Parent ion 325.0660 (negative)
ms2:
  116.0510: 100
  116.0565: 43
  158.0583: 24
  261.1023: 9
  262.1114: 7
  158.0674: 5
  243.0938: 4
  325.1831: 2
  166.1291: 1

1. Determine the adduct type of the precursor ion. [M-H]-
2. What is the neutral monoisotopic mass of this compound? 326.0725
3. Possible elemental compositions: C25H10O (+0.3 ppm), C17H14N2O3S (+2.3 ppm), C17H14F4S (-6.0 ppm), C12H18ClF2N2O2P (-9.1 ppm), C14H15F5OS (-9.5 ppm); 87 CHNOPSFCl formulas within 10 ppm
4. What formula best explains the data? C17H14N2O3S
5. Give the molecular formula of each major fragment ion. 261.1023 C17H13N2O-, 243.0938 C17H11N2-, 116.0510 C8H6N-
6. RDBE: 12
7. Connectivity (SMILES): O=C(NC1CS(=O)(=O)c2ccccc21)c1cc2ccccc2[nH]1
8. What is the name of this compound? N-(1,1-dioxo-2,3-dihydro-1lambda6-benzothiophen-3-yl)-1H-indole-2-carboxamide
9. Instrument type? Bruker timsTOF Pro 2
10. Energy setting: 40 eV
11. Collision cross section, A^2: 185.1
